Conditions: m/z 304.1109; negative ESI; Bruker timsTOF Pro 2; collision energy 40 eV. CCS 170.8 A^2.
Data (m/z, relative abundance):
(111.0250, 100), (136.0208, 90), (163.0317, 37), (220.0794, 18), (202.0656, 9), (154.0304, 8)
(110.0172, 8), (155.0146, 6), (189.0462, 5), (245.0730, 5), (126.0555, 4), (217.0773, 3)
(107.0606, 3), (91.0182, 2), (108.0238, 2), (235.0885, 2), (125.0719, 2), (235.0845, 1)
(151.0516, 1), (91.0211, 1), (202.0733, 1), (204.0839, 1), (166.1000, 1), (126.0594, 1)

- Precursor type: [M-H]-
- What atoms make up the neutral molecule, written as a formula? C15H16FN3O3
- Structure, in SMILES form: Cc1noc(C2CCCCN2C(=O)c2cc(F)ccc2O)n1
